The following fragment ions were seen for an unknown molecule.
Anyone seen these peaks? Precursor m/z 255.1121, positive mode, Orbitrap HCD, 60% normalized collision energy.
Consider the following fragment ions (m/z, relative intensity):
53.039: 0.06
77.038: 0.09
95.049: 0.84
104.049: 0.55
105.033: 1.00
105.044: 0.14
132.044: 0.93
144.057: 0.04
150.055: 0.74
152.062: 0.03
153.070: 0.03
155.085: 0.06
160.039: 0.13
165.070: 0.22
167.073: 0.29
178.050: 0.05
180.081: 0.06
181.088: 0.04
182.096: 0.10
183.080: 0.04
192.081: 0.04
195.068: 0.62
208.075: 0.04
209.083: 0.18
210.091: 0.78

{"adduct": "[M+H]+", "neutral_mass": "254.1055", "precursor_ion": "C15H15N2O2+", "fragments": "210.091 C14H12NO+; 132.044 C8H6NO+; 105.033 C7H5O+", "neutral_losses": "CH3NO (formamide (or NH3 + CO)) to 210.091", "diagnostic_ions": "105.033 = benzoyl; 77.038 = phenyl", "formula": "C15H14N2O2", "rdbe": "10", "class": "Benzene and substituted derivatives / Benzophenones", "groups": "amide; ketone; aniline nitrogen; benzene ring", "name": "Nepafenac", "smiles": "NC(=O)Cc1cccc(C(=O)c2ccccc2)c1N"}
